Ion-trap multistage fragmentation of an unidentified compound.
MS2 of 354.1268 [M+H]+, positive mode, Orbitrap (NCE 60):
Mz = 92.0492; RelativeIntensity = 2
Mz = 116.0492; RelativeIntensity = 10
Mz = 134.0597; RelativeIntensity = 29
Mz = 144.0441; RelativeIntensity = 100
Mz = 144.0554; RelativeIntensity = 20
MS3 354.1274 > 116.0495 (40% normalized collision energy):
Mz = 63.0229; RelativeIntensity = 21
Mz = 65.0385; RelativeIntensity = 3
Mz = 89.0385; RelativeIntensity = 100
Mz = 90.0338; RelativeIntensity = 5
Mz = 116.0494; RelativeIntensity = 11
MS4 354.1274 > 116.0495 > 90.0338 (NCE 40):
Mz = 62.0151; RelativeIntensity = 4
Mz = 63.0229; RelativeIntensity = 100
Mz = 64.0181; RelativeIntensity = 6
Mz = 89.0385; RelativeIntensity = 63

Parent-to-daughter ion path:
C19H20N3O2S+ -(C11H14N2O2S)-> C8H6N+ -(C2H2)-> C6H4N+
So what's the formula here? C19H19N3O2S. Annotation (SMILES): s1ccc(CC(=O)NC2CCN(C(=O)c3ccc4cc[nH]c4c3)C2)c1.
